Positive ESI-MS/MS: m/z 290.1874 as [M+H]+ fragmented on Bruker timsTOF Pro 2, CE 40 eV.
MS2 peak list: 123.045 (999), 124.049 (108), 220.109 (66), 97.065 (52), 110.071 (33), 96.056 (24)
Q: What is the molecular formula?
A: C16H23N3O2
Q: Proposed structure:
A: Cc1coc(C)c1C(=O)Nc1cnn(CCC(C)C)c1C
